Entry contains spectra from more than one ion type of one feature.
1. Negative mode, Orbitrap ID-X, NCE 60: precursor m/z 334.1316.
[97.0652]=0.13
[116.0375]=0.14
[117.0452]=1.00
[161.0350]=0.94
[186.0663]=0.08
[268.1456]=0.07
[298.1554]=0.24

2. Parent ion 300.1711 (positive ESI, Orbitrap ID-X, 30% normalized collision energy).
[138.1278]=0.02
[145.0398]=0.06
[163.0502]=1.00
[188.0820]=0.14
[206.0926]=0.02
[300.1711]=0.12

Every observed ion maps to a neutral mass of 299.1622 from 334.1316 as [M+Cl]-; 299.1638 from 300.1711 as [M+H]+.
FORMULA: C17H21N3O2
FRAGMENTS: from the [M+H]+ precursor, 188.0820 C10H10N3O+, 145.0398 C8H5N2O+
SMILES: O=C(c1cccc2[nH]cnc12)N1CCOCC2(CCCC2)C1
NAME: 10-(1H-1,3-benzodiazole-4-carbonyl)-7-oxa-10-azaspiro[4.6]undecane
